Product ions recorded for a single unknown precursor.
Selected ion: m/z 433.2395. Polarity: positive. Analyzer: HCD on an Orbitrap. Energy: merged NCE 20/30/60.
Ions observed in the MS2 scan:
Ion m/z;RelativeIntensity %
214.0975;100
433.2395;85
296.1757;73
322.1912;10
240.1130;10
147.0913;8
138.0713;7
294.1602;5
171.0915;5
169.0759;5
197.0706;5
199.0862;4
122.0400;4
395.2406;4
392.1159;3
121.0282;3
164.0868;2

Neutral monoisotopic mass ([M+H]+): 433.2395 - 1.0073 = 432.2322 Da
We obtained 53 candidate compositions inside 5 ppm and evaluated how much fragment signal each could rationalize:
C26H29FN4O -0.7 ppm, 96%
C16H35F3N6S2 +1.3 ppm, 85%
C18H31ClF2N8 -1.4 ppm, 92%
C23H30F2N4O2 -3.4 ppm, 97%
C21H32N6O2S +3.4 ppm, 96%
Fragment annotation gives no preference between C26H29FN4O and C23H30F2N4O2; C26H29FN4O is the formula (-0.7 ppm, RDBE 14).
Fragment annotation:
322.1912 C20H24N3O+, loss of C6H6FN
296.1757 C18H22N3O+, loss of C8H8FN
294.1602 C18H20N3O+, loss of C8H10FN
240.1130 C14H14N3O+, loss of C12H16FN
214.0975 C12H12N3O+, loss of C14H18FN
171.0915 C11H11N2+, loss of C15H19FN2O
169.0759 C11H9N2+, loss of C15H21FN2O
147.0913 C9H11N2+, loss of C17H19FN2O
138.0713 C8H9FN+, loss of C18H21N3O
Fragment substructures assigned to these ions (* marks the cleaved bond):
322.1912 *CCN(CC*)c1nccc2ccc(C(=O)NC3CCCCC3)cc12
240.1130 *C(=O)c1ccc2ccnc(N3CCN(*)CC3)c2c1
Result: N-cyclohexyl-1-[4-(2-fluorophenyl)piperazin-1-yl]isoquinoline-7-carboxamide | C26H29FN4O | O=C(NC1CCCCC1)c1ccc2ccnc(N3CCN(c4ccccc4F)CC3)c2c1
Be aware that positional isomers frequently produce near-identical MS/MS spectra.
